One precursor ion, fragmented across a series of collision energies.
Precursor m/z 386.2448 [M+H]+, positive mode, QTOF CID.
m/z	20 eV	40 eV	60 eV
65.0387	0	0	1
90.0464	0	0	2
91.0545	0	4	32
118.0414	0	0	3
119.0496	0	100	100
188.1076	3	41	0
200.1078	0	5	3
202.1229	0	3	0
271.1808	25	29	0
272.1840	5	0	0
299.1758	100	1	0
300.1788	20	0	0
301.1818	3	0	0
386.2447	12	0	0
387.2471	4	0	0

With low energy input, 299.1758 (C18H23N2O2+) is the prominent product ion; with high energy input, 119.0496 (C8H7O+) is.
Which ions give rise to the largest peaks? 299.1758 C18H23N2O2+; 271.1808 C17H23N2O+; 188.1076 C12H14NO+; 119.0496 C8H7O+; 91.0545 C7H7+. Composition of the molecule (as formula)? C22H31N3O3. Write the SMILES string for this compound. O=C(C1CCCCN1C(=O)c1cccc(CN2CCCC2)c1)N1CCOCC1.
